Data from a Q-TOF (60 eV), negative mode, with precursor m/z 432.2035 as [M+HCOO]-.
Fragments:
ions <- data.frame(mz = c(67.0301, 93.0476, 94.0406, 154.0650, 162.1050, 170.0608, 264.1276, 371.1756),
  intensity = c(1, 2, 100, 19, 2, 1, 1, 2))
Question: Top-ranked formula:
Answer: C23H25N5O
Question: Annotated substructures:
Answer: amide, benzene ring, pyridine, piperidine
Question: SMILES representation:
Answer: CC(NC(=O)C1CCN(c2cnccn2)CC1)c1ccc(-c2ccncc2)cc1
